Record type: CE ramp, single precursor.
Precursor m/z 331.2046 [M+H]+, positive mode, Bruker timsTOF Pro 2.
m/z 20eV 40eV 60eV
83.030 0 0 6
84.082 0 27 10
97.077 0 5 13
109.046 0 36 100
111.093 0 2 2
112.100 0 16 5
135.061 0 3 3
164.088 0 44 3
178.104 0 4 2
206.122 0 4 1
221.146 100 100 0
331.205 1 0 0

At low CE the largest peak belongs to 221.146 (C13H18FN2+); by high CE, 109.046 (C7H6F+) is largest.
Fragments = 221.146 C13H18FN2+; 164.088 C10H11FN+; 112.100 C6H12N2+; 109.046 C7H6F+; 97.077 C5H9N2+; 84.082 C5H10N+
Formula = C17H23FN6
Smiles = CC(c1nnnn1C1CC1)N1CCN(Cc2cccc(F)c2)CC1
Name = 1-[1-(1-cyclopropyl-1H-1,2,3,4-tetrazol-5-yl)ethyl]-4-[(3-fluorophenyl)methyl]piperazine
